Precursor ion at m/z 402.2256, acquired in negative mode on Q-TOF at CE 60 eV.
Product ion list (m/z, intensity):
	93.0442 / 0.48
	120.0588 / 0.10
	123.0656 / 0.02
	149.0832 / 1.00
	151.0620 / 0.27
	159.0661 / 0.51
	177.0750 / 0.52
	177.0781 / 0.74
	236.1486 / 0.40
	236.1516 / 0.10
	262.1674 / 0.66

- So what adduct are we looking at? [M+HCOO]-
- What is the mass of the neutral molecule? 357.2277
- Determine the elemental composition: C18H27N7O
- Functional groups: alcohol, tertiary amine, aniline nitrogen, pyrrolidine, imidazole, pyrimidine
- Structure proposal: CN(C)CC1CC(O)CN1c1cc(NC2CC(c3ncc[nH]3)C2)ncn1
